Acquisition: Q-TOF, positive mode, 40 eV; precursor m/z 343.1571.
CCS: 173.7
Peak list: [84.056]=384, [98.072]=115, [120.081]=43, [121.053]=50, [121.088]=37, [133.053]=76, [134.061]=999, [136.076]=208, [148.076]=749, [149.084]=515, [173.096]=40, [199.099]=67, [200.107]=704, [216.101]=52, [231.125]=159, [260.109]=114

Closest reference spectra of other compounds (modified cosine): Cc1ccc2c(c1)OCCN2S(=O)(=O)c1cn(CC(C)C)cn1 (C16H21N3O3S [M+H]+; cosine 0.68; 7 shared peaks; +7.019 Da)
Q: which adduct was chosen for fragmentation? [M+H]+
Formula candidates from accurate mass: C18H19FN4O2 (+1.8 ppm), C18H22N4OS (-4.7 ppm), C17H23FO6 (+5.7 ppm), C16H18F4N4 (+9.0 ppm); 56 CHNOPSFCl formulas within 10 ppm
Deduce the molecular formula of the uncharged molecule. C18H19FN4O2
Precursor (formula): C18H20FN4O2+
Fragment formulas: 260.109 C15H15FNO2+; 200.107 C13H14NO+; 136.076 C8H10NO+; 98.072 C4H8N3+; 84.056 C3H6N3+
What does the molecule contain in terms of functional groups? methoxy, aniline nitrogen, benzene ring, aryl fluoride
Inferred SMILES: COc1ccc(COc2cccc(F)c2)cc1NCc1ncnn1C
